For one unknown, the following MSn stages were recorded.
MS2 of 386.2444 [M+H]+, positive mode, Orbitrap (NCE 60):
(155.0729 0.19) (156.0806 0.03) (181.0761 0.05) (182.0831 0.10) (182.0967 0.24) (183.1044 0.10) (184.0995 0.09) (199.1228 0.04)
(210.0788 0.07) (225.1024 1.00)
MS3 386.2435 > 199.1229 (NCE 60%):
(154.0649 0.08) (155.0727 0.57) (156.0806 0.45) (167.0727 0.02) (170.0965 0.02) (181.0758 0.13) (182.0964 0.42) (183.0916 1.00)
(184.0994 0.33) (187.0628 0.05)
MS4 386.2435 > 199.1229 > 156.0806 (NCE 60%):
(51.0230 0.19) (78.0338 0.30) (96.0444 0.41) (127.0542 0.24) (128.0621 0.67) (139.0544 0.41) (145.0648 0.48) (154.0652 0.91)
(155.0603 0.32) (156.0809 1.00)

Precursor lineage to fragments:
C22H32N3O3+ -(C9H17NO3)-> C13H15N2+ -(C2H5N)-> C11H10N+
1. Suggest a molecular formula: C22H31N3O3
2. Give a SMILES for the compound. CC(NC(=O)NC(CO)CC(O)C(C)(C)C)c1ccc(-c2ccncc2)cc1
